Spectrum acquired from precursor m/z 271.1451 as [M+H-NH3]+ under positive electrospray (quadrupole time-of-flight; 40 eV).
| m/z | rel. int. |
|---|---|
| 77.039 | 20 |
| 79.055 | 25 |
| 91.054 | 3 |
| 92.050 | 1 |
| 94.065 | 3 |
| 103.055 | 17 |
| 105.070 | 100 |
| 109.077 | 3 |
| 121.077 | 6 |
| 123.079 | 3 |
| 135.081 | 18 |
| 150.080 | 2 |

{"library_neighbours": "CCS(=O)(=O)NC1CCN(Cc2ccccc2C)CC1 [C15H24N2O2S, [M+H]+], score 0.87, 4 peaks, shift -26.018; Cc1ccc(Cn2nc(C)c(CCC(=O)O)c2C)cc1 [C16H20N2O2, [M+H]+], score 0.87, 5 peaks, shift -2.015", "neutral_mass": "287.1634", "formula": "C16H21N3O2", "fragments": "135.081 C9H11O+, 121.077 C7H9N2+, 109.077 C6H9N2+, 105.070 C8H9+, 103.055 C8H7+, 91.054 C7H7+, 79.055 C6H7+, 77.039 C6H5+", "diagnostic_ions": "77.039 = phenyl", "rdbe": "8", "smiles": "Cc1ccc(C)c(OCc2nc(C3(N)CCCC3)no2)c1"}
